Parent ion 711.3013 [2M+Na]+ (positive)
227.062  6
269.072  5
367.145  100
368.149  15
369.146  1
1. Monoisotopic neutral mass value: 344.1558
2. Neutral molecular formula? C19H24N2O2S
3. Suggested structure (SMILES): O=C(CC1(O)CCCCC1)N1CCCC1c1nc2ccccc2s1
4. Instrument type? Bruker timsTOF Pro 2
5. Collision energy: 60 eV
6. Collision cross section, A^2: 253.6
